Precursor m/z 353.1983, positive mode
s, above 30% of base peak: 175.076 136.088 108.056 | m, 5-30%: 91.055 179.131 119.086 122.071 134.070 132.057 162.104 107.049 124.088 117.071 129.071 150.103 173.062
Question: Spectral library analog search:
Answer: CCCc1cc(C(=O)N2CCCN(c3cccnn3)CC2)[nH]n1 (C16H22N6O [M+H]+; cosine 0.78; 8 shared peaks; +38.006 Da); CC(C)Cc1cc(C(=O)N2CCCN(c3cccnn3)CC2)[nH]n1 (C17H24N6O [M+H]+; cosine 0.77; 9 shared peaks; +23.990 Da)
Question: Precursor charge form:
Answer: [M+H]+
Question: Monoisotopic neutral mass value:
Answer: 352.1899
Question: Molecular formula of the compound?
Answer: C20H24N4O2
Question: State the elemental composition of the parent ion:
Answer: C20H25N4O2+
Question: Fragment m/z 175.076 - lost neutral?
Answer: C9H14N4
Question: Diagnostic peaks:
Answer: 91.055 = benzyl/tropylium
Question: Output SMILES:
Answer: O=C(c1ccc2c(c1O)CCCC2)N1CCCN(c2cccnn2)CC1
Question: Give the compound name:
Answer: 2-[4-(pyridazin-3-yl)-1,4-diazepane-1-carbonyl]-5,6,7,8-tetrahydronaphthalen-1-ol
Question: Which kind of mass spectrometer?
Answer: Bruker timsTOF Pro 2
Question: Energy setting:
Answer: 60 eV
Question: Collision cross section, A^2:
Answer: 180.4
